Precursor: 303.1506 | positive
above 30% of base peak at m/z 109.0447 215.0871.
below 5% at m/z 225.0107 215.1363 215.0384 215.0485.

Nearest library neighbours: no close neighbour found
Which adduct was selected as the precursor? [M+H]+
Mass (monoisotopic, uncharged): 302.1431
Elemental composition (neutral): C17H19FN2O2
Key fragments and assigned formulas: 215.0871 C14H12FO+; 109.0447 C7H6F+
Rings/DBs: 9
functional_groups: amide; secondary amine; benzene ring; aryl fluoride
Structure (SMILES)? CC(NCc1ccc(OCc2ccccc2F)cc1)C(N)=O
Can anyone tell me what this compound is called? Priralfinamide
Instrument: Orbitrap ID-X
Which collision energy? NCE 15%
